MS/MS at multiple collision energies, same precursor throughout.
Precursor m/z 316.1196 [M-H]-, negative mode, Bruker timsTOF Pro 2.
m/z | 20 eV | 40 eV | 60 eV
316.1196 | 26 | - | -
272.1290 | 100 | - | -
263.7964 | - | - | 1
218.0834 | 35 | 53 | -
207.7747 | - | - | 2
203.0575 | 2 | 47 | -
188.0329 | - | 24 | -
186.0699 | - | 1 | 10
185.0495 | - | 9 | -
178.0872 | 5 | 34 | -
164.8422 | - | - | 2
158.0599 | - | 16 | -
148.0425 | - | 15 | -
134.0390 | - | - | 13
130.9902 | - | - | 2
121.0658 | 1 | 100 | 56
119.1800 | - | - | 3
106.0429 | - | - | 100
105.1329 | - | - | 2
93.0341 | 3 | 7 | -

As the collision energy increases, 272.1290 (C16H18NO3-) gives way to 106.0429 (C7H6O-) as the dominant ion.
Q: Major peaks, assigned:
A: 272.1290 C16H18NO3-; 178.0872 C10H12NO2-; 158.0599 C10H8NO-; 134.0390 C8H6O2-; 121.0658 C8H9O-; 106.0429 C7H6O-
Q: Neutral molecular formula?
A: C17H19NO5
Q: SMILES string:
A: COc1ccc(C(=O)N(C)Cc2cc(C(=O)O)c(C)o2)c(C)c1
Q: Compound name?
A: 5-{[1-(4-methoxy-2-methylphenyl)-N-methylformamido]methyl}-2-methylfuran-3-carboxylic acid
